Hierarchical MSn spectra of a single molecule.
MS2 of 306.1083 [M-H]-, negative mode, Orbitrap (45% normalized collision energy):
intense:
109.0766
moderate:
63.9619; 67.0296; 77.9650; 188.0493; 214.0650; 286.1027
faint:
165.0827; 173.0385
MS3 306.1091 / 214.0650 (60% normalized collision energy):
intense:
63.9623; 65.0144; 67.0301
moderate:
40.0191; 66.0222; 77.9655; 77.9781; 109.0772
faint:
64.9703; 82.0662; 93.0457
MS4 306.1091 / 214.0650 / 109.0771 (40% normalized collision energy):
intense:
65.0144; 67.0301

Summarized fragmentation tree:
C12H18F2N3O2S-, minus C4H6F2 gives C8H12N3O2S-, minus C2H3NO2S gives C6H9N2-
1. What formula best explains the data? C12H19F2N3O2S
2. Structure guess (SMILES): CC(C)n1cc(S(=O)(=O)NC2CCC(F)(F)CC2)cn1
